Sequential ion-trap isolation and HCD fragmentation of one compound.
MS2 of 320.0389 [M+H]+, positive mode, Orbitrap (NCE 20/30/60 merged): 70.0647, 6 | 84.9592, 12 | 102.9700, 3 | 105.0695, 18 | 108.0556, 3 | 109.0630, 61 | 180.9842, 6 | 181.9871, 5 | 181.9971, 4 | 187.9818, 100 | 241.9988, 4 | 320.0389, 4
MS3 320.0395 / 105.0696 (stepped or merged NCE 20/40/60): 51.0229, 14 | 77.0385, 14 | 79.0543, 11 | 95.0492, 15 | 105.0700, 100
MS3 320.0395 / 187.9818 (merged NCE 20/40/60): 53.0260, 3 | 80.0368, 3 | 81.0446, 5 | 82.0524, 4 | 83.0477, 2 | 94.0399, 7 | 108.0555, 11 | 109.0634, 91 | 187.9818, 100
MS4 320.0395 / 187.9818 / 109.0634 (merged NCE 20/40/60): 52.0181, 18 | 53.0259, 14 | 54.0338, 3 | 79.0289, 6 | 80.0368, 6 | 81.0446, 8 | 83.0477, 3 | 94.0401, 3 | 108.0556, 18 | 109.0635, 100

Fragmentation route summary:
C14H15BrN3O+, minus C6H6BrN3O gives C8H9+
C14H15BrN3O+, minus C9H8O gives C5H7BrN3+, minus Br gives C5H7N3+
Which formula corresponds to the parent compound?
C14H14BrN3O
Best-matching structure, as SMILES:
O=C(Cc1ccccc1C)N1CCn2ncc(Br)c21
